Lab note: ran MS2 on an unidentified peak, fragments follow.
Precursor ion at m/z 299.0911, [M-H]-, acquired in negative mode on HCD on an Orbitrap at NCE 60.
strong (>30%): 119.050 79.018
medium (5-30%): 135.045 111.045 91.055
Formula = C17H16O5
Class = Phenylpropanoids and polyketides > Flavonoids > Flavans
Smiles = c1cc(O)ccc1C1CC(=O)c2c(O)c(C)c(O)c(C)c2O1
Name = Farrerol
